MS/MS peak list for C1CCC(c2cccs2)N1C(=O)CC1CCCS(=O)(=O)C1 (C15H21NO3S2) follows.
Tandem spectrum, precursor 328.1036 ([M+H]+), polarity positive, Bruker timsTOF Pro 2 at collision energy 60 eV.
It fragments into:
[67.055] 0.02 <C5H7+>; [70.066] 0.35 <C4H8N+>; [77.039] 0.19 <C6H5+>; [79.055] 0.42 <C6H7+>; [81.071] 0.96 <C6H9+>;
[83.086] 0.11 <C6H11+>; [91.055] 0.16 <C7H7+>; [93.071] 0.07 <C7H9+>; [97.011] 1.00 <C5H5S+>; [103.055] 0.36;
[109.011] 0.08 <C6H5S+>; [111.027] 0.07 <C6H7S+>; [122.019] 0.09 <C7H6S+>; [135.027] 0.21 <C8H7S+>; [137.042] 0.55 <C8H9S+>;
[147.048] 0.69 <C6H11O2S+>
CCS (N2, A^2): 169.2
